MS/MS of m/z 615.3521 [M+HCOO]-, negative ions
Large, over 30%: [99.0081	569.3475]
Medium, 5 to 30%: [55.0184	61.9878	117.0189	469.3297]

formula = C34H50O7
precursor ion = C35H51O9-
neutral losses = CH2O2 (formic acid from the adduct) to 569.3475
name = carbenoxolone
smiles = CC1(C(=O)O)CCC2(C)CCC3(C)C(=CC(=O)C4C5(C)CCC(OC(=O)CCC(=O)O)C(C)(C)C5CCC43C)C2C1
instrument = Orbitrap ID-X
collision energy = stepped or merged NCE 15/20/60
